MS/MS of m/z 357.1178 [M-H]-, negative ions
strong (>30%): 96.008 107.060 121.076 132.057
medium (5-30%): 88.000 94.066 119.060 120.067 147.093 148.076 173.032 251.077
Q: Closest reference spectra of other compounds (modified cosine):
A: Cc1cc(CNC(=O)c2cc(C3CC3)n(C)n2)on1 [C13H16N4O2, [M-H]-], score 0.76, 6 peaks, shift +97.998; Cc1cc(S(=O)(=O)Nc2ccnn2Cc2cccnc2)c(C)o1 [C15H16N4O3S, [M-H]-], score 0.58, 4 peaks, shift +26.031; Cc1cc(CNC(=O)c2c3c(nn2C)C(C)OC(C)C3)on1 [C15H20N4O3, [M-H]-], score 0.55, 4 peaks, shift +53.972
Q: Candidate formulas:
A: C15H17F3N4O3 (-0.6 ppm), C7H19ClF4N8O2 (-1.4 ppm), C9H18F3N8O2P (+2.3 ppm), C14H22ClF3N2O3 (-5.7 ppm); 91 CHNOPSFCl formulas within 10 ppm
Q: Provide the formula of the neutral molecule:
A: C15H17F3N4O3
Q: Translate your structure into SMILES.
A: c1(C(=O)NCc2cc(C(F)(F)F)no2)c2c(nn1C)C(C)OC(C)C2
Q: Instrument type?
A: Bruker timsTOF Pro 2
Q: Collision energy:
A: 60 eV
Q: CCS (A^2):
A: 191.2
